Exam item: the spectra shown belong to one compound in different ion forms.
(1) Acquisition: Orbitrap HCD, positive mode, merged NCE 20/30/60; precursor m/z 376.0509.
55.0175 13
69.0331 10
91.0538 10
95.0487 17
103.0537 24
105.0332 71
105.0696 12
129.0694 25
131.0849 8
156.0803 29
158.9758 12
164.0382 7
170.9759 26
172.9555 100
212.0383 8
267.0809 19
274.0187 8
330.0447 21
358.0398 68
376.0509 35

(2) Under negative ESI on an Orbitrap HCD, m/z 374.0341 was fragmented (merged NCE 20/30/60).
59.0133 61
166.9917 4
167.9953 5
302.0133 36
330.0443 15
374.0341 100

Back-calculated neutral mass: 375.0436 from 376.0509 as [M+H]+, 375.0414 from 374.0341 as [M-H]-.
FORMULA	C19H15Cl2NO3
FRAGMENTS	from the [M-H]- precursor, 330.0443 C18H14Cl2NO-; 302.0133 C16H10Cl2NO-; 59.0133 C2H3O2-
SMILES	c1(-c2oc(CCCC(=O)O)nc2-c2ccc(Cl)c(Cl)c2)ccccc1
